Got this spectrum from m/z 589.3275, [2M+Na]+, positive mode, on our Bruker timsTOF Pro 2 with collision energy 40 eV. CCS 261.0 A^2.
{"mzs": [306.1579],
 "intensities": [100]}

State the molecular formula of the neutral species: C17H21N3O
What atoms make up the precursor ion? C34H42N6NaO2+
